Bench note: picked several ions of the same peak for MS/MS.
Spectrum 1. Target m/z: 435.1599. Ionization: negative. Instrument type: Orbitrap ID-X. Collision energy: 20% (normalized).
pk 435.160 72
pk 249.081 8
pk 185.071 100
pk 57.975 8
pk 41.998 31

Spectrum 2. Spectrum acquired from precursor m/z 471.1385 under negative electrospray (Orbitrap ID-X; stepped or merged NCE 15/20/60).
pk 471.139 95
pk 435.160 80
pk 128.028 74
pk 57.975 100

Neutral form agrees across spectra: 436.1672 from 435.1599 as [M-H]-, 436.1691 from 471.1385 as [M+Cl]-.
FORMULA	C22H24N6O2S
FRAGMENTS	from the [M+Cl]- precursor, 435.160 C22H23N6O2S-
SMILES	c1c(C(=O)NCCc2c[nH]c3ccccc23)n2nc(N3CCCC(C)C3)sc2nc1=O
